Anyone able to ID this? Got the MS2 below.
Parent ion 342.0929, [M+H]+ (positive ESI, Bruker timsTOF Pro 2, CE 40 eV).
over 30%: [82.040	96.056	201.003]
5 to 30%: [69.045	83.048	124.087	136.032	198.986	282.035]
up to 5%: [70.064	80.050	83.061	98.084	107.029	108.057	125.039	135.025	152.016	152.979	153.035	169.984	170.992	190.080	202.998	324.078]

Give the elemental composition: C14H16FN3O4S. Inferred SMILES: CCCn1cc(NS(=O)(=O)c2cc(C(=O)O)cc(F)c2C)cn1.
